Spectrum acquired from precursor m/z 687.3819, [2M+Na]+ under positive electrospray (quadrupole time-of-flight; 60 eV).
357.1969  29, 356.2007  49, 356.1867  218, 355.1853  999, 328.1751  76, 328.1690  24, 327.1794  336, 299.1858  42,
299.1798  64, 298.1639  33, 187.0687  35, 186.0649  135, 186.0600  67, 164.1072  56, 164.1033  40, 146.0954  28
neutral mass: 332.1961
formula: C16H24N6O2
precursor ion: C32H48N12NaO4+
smiles: Cc1c(C(=O)N2CCCC2(C)CCCO)nnn1-c1ccn(C)n1
